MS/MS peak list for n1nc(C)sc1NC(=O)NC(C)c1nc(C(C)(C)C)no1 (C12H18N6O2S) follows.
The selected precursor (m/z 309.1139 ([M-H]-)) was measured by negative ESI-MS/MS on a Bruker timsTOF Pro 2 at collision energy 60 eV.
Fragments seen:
72.9873/100
74.0076/3
80.0242/3 C3H2N3-
110.0362/14 C4H4N3O-
111.0201/7
114.0126/77 C3H4N3S-
125.0465/5 C4H5N4O-
140.0817/3
Ion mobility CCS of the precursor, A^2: 184.0
